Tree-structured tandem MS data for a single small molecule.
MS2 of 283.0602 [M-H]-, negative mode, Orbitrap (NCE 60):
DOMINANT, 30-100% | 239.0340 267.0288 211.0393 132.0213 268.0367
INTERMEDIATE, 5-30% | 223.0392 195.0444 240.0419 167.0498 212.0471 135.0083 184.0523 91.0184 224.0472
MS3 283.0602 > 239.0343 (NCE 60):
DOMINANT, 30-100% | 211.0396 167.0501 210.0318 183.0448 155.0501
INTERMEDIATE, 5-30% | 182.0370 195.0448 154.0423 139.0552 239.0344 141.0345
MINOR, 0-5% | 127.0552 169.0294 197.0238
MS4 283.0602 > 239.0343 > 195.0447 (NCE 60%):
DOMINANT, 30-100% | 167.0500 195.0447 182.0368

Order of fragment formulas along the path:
C16H11O5- -(C2H4O)-> C14H7O4- -(CO2)-> C13H7O2-
- Molecular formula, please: C16H12O5
- What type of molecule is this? Isoflavonoids / O-methylated isoflavonoids
- How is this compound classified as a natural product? Shikimates and Phenylpropanoids; Isoflavonoids
- 2D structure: COc1ccc(-c2coc3cc(O)cc(O)c3c2=O)cc1
- Proper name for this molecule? biochanin A
